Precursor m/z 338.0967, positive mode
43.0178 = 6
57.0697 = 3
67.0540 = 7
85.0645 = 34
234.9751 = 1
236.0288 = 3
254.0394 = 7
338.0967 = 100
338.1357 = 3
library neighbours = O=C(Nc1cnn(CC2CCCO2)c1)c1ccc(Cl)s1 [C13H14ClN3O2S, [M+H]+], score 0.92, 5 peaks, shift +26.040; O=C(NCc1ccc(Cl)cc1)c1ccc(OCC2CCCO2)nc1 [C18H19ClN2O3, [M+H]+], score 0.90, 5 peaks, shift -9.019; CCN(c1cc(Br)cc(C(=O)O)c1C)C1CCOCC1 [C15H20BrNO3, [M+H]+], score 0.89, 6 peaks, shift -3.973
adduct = [M+H]+
candidate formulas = C15H16FN3O3S (-0.6 ppm), C18H12F5N (+1.3 ppm), C9H17FN7O2PS (+2.4 ppm), C11H19ClF3NO5 (-2.9 ppm), C10H11F4N7O2 (-4.8 ppm); 42 CHNOPSFCl formulas within 5 ppm
formula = C15H16FN3O3S
precursor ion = C15H17FN3O3S+
smiles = O=C(O)CSc1nnc(-c2ccc(F)cc2)n1CC1CCCO1
instrument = Orbitrap ID-X
collision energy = 20% (normalized)
